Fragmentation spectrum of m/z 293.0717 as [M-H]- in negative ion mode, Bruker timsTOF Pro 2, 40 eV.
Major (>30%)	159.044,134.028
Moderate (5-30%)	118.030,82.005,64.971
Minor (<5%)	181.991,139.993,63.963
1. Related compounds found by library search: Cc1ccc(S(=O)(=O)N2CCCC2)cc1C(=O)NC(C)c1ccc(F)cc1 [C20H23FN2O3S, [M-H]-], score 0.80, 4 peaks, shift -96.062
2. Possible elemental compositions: C10H8F2N8O (+0.2 ppm), C12H14N4O3S (+1.1 ppm), C15H10F4N2 (+3.3 ppm), C17H11FN2O2 (-5.0 ppm), C11H18O7S (+5.6 ppm); 50 CHNOPSFCl formulas within 10 ppm
3. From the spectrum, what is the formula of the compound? C12H14N4O3S
4. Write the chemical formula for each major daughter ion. 134.028 C4H8NO2S-; 82.005 C2N3O-; 64.971 HO2S-
5. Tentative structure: Nc1nnc(-c2cccc(S(=O)(=O)N3CCCC3)c2)o1
